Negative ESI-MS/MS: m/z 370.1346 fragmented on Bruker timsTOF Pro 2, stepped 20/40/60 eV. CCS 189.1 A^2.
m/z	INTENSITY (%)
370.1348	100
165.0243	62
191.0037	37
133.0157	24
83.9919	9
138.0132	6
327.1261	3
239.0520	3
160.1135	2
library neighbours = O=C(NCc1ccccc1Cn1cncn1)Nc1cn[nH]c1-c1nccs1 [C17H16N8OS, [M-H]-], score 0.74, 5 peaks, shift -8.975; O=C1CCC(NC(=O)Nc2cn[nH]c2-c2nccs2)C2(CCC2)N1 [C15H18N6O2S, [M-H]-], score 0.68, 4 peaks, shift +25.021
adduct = [M-H]-
candidate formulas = C18H21N5O2S (+0.8 ppm), C15H25ClF3N3S (+2.4 ppm), C15H19F2N5O4 (+3.7 ppm); 80 CHNOPSFCl formulas within 10 ppm
formula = C18H21N5O2S
fragments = 191.0037 C7H3N4OS-, 165.0243 C6H5N4S-, 83.9919 C3H2NS-
rdbe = 11
smiles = CCC(O)CN(Cc1ccccc1)C(=O)Nc1c[nH]nc1-c1nccs1
